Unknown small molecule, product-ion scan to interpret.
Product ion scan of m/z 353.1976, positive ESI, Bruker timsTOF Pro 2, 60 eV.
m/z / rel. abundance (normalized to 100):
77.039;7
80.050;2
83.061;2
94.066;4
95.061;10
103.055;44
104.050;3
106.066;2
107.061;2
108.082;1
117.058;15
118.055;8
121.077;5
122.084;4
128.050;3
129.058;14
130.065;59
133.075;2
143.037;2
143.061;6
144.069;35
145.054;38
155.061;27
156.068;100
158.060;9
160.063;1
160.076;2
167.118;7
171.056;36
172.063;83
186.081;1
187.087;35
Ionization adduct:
[M+H]+
Neutral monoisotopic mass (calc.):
352.1899
Deduce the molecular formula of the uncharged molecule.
C20H24N4O2
Number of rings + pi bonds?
11
What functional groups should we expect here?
methoxy, aniline nitrogen, benzene ring, pyridine, pyrazole
Write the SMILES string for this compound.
COc1cccc2c(NCC3CCCOC3c3ccnn3C)nccc12
